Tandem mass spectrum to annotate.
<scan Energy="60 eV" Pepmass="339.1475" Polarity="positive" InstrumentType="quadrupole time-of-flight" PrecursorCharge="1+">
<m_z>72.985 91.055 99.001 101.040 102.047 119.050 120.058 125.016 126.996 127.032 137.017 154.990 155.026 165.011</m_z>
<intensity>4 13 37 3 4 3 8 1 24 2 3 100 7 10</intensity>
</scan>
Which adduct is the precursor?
[M+H]+
Calculate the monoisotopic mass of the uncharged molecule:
338.1397
Deduce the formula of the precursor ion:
C17H24ClN2O3+
Exercise: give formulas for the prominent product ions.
165.011 C9H6ClO+; 155.026 C8H8ClO+; 154.990 C7H4ClO2+; 126.996 C6H4ClO+; 119.050 C8H7O+; 102.047 C8H6+; 99.001 C5H4Cl+; 91.055 C7H7+
What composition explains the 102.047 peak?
C8H6+
Neutral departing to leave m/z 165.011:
C8H18N2O2
What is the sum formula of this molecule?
C17H23ClN2O3
Double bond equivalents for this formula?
7
Predicted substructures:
amide, tertiary amine, benzene ring, morpholine, pyrrolidine, aryl chloride
Which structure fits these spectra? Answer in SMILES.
CCOc1cc(Cl)ccc1C(=O)N1CCC(N2CCOCC2)C1
